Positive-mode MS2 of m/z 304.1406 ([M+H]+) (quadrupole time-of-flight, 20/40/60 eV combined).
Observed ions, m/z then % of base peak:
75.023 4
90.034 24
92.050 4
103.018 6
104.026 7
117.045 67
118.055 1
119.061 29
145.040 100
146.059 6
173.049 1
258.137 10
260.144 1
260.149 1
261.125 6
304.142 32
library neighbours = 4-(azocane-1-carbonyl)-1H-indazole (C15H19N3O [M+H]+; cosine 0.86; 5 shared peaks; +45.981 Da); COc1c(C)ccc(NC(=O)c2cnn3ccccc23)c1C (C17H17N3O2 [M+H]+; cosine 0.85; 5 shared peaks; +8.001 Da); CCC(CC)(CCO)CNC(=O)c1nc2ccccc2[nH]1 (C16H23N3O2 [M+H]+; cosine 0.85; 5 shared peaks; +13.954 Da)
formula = C14H17N5O3
smiles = N(C(=O)c1ccc(-n2cnnn2)cc1)C(CC(C)C)C(=O)O
